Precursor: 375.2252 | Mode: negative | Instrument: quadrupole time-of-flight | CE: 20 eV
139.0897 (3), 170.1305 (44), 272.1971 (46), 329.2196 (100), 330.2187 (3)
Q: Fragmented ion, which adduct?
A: [M+HCOO]-
Q: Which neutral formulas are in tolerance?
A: C15H30N4O4 (+0.9 ppm), C16H31FN4S (+5.0 ppm), C18H32ClFN2 (+9.7 ppm); 10 CHNOPSFCl formulas within 10 ppm
Q: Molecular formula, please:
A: C15H30N4O4
Q: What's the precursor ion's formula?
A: C16H31N4O6-
Q: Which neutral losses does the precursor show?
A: CH2O2 (formic acid from the adduct) to 329.2196
Q: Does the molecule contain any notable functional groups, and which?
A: methoxy; urea; piperidine
Q: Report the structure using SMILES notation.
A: CNC(=O)NCC1CCCCN1C(=O)NC(CCOC)COC
